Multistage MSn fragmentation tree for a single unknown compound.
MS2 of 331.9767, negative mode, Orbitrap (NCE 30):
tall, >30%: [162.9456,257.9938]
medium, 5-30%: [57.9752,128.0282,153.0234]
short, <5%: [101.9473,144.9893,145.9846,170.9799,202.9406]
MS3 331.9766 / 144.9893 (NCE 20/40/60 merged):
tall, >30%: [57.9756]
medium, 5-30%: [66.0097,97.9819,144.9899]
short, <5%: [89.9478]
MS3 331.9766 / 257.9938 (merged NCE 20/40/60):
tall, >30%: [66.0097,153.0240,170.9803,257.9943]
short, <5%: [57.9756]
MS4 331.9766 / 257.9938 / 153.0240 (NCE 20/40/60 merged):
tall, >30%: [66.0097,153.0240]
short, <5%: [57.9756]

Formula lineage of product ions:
C9H10N5OS4-, minus C2H2OS gives C7H8N5S3-
1. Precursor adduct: [M-H]-
2. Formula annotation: C9H11N5OS4
3. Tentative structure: n1nc(NC(=O)CSc2nc(SC)ns2)sc1CC
